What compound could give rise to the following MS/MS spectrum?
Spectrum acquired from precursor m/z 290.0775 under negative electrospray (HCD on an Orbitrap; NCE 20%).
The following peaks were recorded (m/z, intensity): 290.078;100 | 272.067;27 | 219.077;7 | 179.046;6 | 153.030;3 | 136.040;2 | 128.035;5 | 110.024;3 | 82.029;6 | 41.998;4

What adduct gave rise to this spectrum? [M-H]-
What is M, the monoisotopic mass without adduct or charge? 291.0855
PRECURSOR_FORMULA: C13H12N3O5-
Assigned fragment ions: 272.067 C13H10N3O4-; 219.077 C11H11N2O3-; 179.046 C8H7N2O3-; 82.029 C4H4NO-; 41.998 CNO-
Propose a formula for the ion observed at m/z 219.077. C11H11N2O3-
Neutral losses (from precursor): H2O (water) to 272.067
Hallmark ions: 41.998 = cyanate
Empirical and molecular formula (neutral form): C13H13N3O5
Rings/DBs: 9
Groups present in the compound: amide, imide, nitro, benzene ring
Translate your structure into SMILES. Cc1c(C(=O)NC2CCC(=O)NC2=O)cccc1[N+](=O)[O-]
